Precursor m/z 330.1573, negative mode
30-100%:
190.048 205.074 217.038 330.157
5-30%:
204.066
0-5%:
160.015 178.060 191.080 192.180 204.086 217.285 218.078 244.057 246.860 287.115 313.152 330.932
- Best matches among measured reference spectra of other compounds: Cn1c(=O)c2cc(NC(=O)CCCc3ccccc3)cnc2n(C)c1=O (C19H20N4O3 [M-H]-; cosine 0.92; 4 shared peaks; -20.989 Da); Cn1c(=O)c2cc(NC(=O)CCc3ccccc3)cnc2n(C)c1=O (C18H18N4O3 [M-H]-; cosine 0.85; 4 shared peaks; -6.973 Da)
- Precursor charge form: [M-H]-
- Formula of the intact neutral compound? C16H21N5O3
- Groups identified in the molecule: amide; secondary amine; pyridine; pyrrolidine; pyrimidine
- Identify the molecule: N-{1,3-dimethyl-2,4-dioxo-1H,2H,3H,4H-pyrido[2,3-d]pyrimidin-6-yl}-3-(pyrrolidin-3-yl)propanamide
- Elucidated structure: Cn1c(=O)c2cc(NC(=O)CCC3CCNC3)cnc2n(C)c1=O
- MS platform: Bruker timsTOF Pro 2
- Collision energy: 40 eV
- Collision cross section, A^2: 206.9
